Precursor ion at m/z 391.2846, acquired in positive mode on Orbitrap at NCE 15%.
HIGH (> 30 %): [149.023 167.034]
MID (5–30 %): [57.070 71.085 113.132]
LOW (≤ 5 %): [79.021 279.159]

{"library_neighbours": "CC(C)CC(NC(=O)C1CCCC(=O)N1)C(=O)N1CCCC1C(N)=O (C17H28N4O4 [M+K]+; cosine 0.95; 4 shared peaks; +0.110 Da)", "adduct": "[M+H]+", "candidate_formulas": "C24H38O4 (+0.8 ppm), C25H34N4 (-2.6 ppm), C19H39ClN4O2 (+3.0 ppm); 13 CHNOPSFCl formulas within 5 ppm", "formula": "C24H38O4", "fragments": "167.034 C8H7O4+; 149.023 C8H5O3+; 71.085 C5H11+", "class": "Benzene and substituted derivatives", "smiles": "CCCCCCCCOC(=O)c1ccccc1C(=O)OCCCCCCCC", "name": "Dioctyl phthalate"}
